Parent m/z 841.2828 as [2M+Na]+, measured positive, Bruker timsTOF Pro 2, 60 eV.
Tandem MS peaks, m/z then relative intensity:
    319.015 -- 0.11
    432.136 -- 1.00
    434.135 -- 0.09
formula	C22H23N3O3S
groups	amide; benzene ring; piperidine; thiophene
smiles	CC1CC(C)CN(C(=O)c2ccccc2NC(=O)c2ncoc2-c2cccs2)C1
